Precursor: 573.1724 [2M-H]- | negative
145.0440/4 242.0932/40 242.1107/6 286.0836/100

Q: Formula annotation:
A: C14H13N3O4
Q: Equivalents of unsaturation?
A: 10
Q: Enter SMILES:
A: N1(C(=O)c2cnc3ccccn3c2=O)CCCC1C(=O)O
Q: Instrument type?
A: Bruker timsTOF Pro 2
Q: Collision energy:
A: 20 eV
Q: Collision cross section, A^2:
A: 216.9
